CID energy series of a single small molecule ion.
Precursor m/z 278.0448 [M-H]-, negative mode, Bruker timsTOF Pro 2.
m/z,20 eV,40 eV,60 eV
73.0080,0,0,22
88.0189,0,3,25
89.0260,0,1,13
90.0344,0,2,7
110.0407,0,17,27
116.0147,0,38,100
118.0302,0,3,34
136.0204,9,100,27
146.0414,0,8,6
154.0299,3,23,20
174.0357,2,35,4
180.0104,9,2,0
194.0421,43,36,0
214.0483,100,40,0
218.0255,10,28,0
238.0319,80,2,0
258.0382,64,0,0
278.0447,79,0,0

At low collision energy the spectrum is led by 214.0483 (C10H7F3NO-); at high energy, 116.0147 (C7H2NO-) takes over.
{"fragments": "258.0382 C11H7F3NO3-, 238.0319 C11H6F2NO3-, 218.0255 C11H5FNO3-, 214.0483 C10H7F3NO-, 194.0421 C10H6F2NO-, 174.0357 C10H5FNO-, 136.0204 C7H3FNO-, 118.0302 C7H4NO-", "formula": "C11H9F4NO3", "name": "3-fluoro-4-(3,3,3-trifluoro-2-methylpropanamido)benzoic acid", "smiles": "CC(C(=O)Nc1ccc(C(=O)O)cc1F)C(F)(F)F"}
